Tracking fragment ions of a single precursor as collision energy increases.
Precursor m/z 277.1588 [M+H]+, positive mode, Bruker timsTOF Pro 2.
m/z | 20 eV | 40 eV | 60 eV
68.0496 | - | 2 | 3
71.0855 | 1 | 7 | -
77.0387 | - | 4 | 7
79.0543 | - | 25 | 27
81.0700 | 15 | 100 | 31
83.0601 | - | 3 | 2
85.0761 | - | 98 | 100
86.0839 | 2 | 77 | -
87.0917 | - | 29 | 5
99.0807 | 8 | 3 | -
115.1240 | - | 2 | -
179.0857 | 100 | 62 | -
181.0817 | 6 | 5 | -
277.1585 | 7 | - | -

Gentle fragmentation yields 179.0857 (C6H15N2O2S+) as the main ion, while stronger fragmentation makes 85.0761 (C4H9N2+) the main ion.
1. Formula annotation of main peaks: 179.0857 C6H15N2O2S+, 87.0917 C4H11N2+, 86.0839 C4H10N2+, 85.0761 C4H9N2+, 81.0700 C6H9+, 79.0543 C6H7+
2. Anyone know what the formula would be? C12H24N2O3S
3. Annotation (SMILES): CCS(=O)(=O)N1CCN(C(=O)CCC(C)C)CC1
